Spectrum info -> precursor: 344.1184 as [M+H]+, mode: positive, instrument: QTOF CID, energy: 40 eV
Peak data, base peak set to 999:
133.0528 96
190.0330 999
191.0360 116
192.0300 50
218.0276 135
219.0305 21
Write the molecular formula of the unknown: C16H17N5O2S. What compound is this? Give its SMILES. COc1ccc(-c2ncc(C(=O)N(C)Cc3ncnn3C)s2)cc1.
